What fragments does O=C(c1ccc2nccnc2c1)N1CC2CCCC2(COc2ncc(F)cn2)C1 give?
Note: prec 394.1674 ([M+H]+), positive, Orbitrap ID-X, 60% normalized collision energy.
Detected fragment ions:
79.054 = 42 C6H7+;
107.085 = 36 C8H11+;
115.030 = 56 C4H4FN2O+;
129.044 = 25 C8H5N2+;
147.055 = 128 C8H7N2O+;
157.039 = 999 C9H5N2O+
